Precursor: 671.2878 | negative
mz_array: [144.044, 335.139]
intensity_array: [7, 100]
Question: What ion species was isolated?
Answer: [2M-H]-
Question: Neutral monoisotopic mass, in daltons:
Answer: 336.1474
Question: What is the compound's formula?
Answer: C20H20N2O3
Question: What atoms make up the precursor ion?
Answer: C40H39N4O6-
Question: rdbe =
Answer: 12
Question: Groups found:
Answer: amide, benzene ring, pyridine
Question: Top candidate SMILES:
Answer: CCCOc1ccc(CNC(=O)c2c[nH]c(=O)c3ccccc23)cc1
Question: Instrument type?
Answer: Bruker timsTOF Pro 2
Question: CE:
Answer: 20/40/60 eV combined
Question: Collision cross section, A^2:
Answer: 263.8
